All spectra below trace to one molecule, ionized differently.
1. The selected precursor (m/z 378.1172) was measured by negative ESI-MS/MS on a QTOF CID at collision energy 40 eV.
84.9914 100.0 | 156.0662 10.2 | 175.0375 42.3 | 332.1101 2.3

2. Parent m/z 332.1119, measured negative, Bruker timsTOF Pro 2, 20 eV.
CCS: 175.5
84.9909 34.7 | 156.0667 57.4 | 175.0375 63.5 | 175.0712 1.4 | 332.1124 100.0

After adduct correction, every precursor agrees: 333.1190 from 378.1172 as [M+HCOO]-; 333.1192 from 332.1119 as [M-H]-.
formula: C15H18F3NO4
fragments: from the [M+HCOO]- precursor, 175.0375 C8H6F3O-; 156.0662 C7H10NO3-; 84.9914 CF3O-
smiles: O=C(Cc1ccc(OC(F)(F)F)cc1)NCC1(O)CCOCC1
